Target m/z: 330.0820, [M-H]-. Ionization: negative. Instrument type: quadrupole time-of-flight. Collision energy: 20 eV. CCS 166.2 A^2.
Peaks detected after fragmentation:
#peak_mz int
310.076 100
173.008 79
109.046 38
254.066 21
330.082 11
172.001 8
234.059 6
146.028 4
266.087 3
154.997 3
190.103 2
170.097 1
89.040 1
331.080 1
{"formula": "C14H18FNO5S", "name": "1-(2-fluoro-3-methylbenzenesulfonyl)-2-(methoxymethyl)pyrrolidine-2-carboxylic acid", "smiles": "COCC1(C(=O)O)CCCN1S(=O)(=O)c1cccc(C)c1F"}
